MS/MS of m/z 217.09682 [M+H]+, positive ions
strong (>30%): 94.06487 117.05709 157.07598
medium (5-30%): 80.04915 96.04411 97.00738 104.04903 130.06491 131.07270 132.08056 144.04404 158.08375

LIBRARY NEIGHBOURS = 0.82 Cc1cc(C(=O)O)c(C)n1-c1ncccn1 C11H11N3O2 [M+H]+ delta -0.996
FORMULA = C12H12N2O2
SMILES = Cc1cc(C(=O)O)c(C)n1-c1ccccn1
INSTRUMENT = Orbitrap ID-X
COLLISION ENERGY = 60% (normalized)
